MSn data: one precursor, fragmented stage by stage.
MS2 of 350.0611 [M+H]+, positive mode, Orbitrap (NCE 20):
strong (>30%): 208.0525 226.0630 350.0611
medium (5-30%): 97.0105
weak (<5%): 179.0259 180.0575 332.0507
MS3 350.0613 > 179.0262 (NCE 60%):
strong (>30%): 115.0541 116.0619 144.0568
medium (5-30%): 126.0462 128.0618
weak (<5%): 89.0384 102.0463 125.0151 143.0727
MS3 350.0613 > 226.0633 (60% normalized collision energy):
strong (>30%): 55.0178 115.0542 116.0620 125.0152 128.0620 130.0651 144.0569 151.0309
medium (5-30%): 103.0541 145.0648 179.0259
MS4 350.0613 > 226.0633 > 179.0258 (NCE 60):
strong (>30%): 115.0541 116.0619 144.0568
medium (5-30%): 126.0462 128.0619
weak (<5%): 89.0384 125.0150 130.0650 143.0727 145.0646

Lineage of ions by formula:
C17H17ClNO3S+ -(C7H9NO2S)-> C10H8ClO+
C17H17ClNO3S+ -(C6H4OS)-> C11H13ClNO2+ -(CH5NO)-> C10H8ClO+
FORMULA	C17H16ClNO3S
SMILES	O=C(O)C1CN(C(=O)Cc2ccsc2)CC1c1ccc(Cl)cc1
